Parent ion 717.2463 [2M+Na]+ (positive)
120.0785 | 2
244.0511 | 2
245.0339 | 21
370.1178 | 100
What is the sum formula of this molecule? C17H18FN3O4. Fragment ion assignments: 370.1178 C17H18FN3NaO4+. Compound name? 1-[2-(6-fluoro-4-oxo-3,4-dihydroquinazolin-3-yl)acetamido]cyclohexane-1-carboxylic acid. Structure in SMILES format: O=C(Cn1cnc2ccc(F)cc2c1=O)NC1(C(=O)O)CCCCC1. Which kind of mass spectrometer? Bruker timsTOF Pro 2. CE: 20/40/60 eV combined. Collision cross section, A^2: 250.1.
